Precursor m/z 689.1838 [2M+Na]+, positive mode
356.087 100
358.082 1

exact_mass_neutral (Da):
333.0970
Neutral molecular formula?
C16H19N3OS2
MS2 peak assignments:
356.087 C16H19N3NaOS2+
MS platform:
Bruker timsTOF Pro 2
Energy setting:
20 eV
Collision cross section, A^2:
246.9
